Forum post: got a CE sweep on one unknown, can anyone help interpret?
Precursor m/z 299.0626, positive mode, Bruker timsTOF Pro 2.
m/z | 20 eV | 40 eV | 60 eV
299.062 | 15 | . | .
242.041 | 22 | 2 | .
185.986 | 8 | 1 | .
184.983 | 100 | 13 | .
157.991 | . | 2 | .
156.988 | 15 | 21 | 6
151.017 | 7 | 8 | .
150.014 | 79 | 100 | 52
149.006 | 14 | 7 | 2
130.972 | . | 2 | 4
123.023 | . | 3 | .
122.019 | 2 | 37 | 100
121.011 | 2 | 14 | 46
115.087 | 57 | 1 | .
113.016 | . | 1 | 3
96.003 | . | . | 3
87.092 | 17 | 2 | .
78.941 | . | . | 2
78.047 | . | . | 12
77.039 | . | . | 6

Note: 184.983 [C8H6ClOS+] is the top peak at low CE, replaced by 122.019 [C7H6S+] once the energy is high.
ADDUCT: [M+H]+
FRAGMENTS: 242.041 C11H13ClNOS+; 184.983 C8H6ClOS+; 156.988 C7H6ClS+; 149.006 C8H5OS+; 122.019 C7H6S+; 121.011 C7H5S+; 115.087 C5H11N2O+; 87.092 C4H11N2+
FORMULA: C13H15ClN2O2S
SMILES: c1cc(Cl)sc1C1CC1C(=O)N1CCCNC(=O)C1
